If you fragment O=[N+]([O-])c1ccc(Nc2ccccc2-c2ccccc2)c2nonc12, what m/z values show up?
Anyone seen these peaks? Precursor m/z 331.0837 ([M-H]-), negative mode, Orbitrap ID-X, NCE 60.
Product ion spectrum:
41.9983 (14), 45.9932 (10), 50.0034 (14), 64.0191 (13), 89.0144 (9), 116.0254 (100), 166.0662 (9), 180.0568 (8), 193.0769 (19), 208.0514 (15), 256.0875 (15), 284.0821 (30)
